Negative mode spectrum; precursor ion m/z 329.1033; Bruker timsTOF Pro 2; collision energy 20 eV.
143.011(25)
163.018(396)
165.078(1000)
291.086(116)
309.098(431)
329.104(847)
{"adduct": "[M-H]-", "candidate_formulas": "C14H14F4N4O (+0.6 ppm), C12H24Cl2N2O4 (-2.2 ppm), C15H19FO7 (-2.7 ppm), C12H14N10S (-5.4 ppm); 71 CHNOPSFCl formulas within 10 ppm", "formula": "C14H14F4N4O", "smiles": "Cc1nc(CCCNC(=O)c2cccc(C(F)(F)F)c2F)n[nH]1"}
